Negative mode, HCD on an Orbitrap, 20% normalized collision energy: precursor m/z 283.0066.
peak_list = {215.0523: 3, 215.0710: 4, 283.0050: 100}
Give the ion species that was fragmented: [M-H]-
Which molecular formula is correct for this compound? C10H9ClN4O2S
